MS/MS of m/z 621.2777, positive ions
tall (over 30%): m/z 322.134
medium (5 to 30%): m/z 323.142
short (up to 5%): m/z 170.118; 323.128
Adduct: [2M+Na]+
Formula: C17H18FN3O
Precursor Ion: C34H36F2N6NaO2+
Rdbe: 10
Instrument: Bruker timsTOF Pro 2
Collision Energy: 40 eV
Ccs: 229.2
